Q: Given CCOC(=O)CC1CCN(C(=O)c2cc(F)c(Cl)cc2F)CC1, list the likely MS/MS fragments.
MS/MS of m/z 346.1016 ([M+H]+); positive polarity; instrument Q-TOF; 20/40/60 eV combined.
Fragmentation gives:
83.050 3 C5H7O+
96.984 3
146.981 21 C6H2ClF2+
174.977 100 C7H2ClF2O+
256.034 11 C12H9ClF2NO+
300.060 14 C14H13ClF2NO2+
346.103 22 C16H19ClF2NO3+
CCS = 181.4
